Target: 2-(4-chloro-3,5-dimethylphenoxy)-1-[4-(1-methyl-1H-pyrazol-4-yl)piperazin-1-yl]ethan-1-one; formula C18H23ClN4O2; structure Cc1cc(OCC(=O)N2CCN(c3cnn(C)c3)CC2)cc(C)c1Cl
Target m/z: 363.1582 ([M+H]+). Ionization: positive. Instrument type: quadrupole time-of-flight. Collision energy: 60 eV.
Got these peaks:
m/z 77.039 | relInt 14
m/z 81.045 | relInt 7
m/z 83.061 | relInt 9
m/z 93.045 | relInt 5
m/z 95.061 | relInt 10
m/z 103.055 | relInt 29
m/z 105.070 | relInt 11
m/z 107.061 | relInt 4
m/z 108.056 | relInt 65
m/z 109.076 | relInt 4
m/z 110.072 | relInt 30
m/z 122.072 | relInt 12
m/z 123.080 | relInt 6
m/z 124.087 | relInt 100
m/z 134.072 | relInt 6
m/z 135.079 | relInt 4
m/z 136.087 | relInt 10
m/z 139.031 | relInt 29
m/z 151.099 | relInt 5
m/z 169.042 | relInt 4
Collision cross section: 178.0
